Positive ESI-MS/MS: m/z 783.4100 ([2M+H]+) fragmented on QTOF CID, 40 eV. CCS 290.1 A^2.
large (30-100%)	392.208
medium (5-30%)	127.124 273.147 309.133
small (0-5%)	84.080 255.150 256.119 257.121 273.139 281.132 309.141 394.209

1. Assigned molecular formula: C22H25N5O2
2. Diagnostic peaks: 84.080 = tetrahydropyridinium (piperidine type)
3. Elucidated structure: Cc1c(C(=O)Nc2ccc(OCc3ccccc3)cc2)nnn1C1CCNCC1
